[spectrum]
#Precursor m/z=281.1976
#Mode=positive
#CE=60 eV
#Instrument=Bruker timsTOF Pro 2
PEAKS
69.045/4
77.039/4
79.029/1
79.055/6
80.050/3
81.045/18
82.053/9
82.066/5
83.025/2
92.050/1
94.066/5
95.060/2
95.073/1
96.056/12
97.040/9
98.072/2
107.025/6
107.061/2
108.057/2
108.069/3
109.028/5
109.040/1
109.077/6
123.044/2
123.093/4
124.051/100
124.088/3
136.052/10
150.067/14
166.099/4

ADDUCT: [M+H]+
FORMULA: C14H24N4O2
SMILES: CC(C)c1nn(C)cc1NC(=O)NC1CC(CCO)C1
